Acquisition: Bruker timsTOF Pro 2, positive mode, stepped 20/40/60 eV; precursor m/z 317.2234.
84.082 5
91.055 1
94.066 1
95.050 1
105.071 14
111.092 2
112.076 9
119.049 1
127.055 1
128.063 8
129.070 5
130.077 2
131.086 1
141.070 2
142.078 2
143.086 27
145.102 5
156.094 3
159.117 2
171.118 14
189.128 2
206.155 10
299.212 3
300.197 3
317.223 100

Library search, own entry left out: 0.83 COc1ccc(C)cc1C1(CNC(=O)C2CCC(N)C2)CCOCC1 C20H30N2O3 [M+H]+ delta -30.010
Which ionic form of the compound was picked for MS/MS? [M+H]+
Which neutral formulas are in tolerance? C19H28N2O2 (+3.3 ppm), C14H29ClN6 (+6.0 ppm), C14H28F4N2O (+7.4 ppm); 13 CHNOPSFCl formulas within 10 ppm
Neutral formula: C19H28N2O2
Peak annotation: 206.155 C13H20NO+; 171.118 C13H15+; 145.102 C11H13+; 143.086 C11H11+; 129.070 C10H9+; 128.063 C10H8+; 112.076 C6H10NO+; 105.071 C8H9+
Functional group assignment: amide, primary amine, benzene ring
Elucidated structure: Cc1ccccc1C1(CNC(=O)C2CCCC2N)CCOCC1
